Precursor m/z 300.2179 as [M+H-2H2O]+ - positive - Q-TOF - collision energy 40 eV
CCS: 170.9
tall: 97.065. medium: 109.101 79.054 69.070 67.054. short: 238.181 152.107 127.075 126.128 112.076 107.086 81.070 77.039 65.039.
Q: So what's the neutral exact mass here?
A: 335.2321
Q: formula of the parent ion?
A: C17H26N5+
Q: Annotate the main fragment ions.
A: 97.065 C4H7N3+; 79.054 C6H7+; 67.054 C5H7+
Q: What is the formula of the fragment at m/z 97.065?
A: C4H7N3+
Q: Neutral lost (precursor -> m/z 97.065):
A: C13H19N2
Q: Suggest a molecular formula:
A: C17H29N5O2
Q: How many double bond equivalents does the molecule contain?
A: 6
Q: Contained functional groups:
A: urea
Q: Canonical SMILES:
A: CC1CC(CNC(=O)N2CCn3c(C(C)C)nnc3C2C)C(C)O1
